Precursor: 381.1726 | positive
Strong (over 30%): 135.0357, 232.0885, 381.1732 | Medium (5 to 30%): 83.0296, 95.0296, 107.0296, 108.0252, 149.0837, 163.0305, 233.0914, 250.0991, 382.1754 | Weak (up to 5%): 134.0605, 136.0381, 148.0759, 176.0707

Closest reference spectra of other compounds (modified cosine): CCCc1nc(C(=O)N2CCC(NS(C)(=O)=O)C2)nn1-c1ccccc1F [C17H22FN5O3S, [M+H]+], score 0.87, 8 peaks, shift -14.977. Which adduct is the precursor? [M+H]+. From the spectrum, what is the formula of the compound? C21H21FN4O2. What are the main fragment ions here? 232.0885 C12H11FN3O+; 148.0759 C9H10NO+; 134.0605 C8H8NO+; 95.0296 C6H4F+. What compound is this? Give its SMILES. Cc1ccc2c(c1)OCCN2C(=O)c1nc(C(C)C)n(-c2cccc(F)c2)n1. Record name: 4-[1-(3-fluorophenyl)-5-(propan-2-yl)-1H-1,2,4-triazole-3-carbonyl]-7-methyl-3,4-dihydro-2H-1,4-benzoxazine. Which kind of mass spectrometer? Bruker timsTOF Pro 2. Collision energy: stepped 20/40/60 eV. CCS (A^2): 196.3.
